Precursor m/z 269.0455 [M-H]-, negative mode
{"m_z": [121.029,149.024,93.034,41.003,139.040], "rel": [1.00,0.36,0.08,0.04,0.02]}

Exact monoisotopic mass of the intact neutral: 270.0528
Formula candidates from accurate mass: C15H10O5 (-0.2 ppm), C8H10N6O3S (-2.7 ppm), C9H11N4O4P (+3.6 ppm), C8H13ClF2N4S (+3.8 ppm); 21 CHNOPSFCl formulas within 5 ppm
Neutral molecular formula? C15H10O5
Write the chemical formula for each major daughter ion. 93.034 C6H5O-
Structure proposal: O=c1cc(-c2ccc(O)c(O)c2O)oc2ccccc12
Name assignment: 2-D08
Instrument: Orbitrap ID-X
Energy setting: 60% (normalized)
